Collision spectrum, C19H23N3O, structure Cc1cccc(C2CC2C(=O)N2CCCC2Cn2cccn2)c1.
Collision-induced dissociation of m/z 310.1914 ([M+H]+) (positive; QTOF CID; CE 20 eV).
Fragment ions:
peak 84.081 3 (C5H10N+), peak 152.119 15 (C8H14N3+), peak 159.081 7 (C11H11O+), peak 242.154 100 (C16H20NO+), peak 310.192 29 (C19H24N3O+)
Collision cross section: 182.3
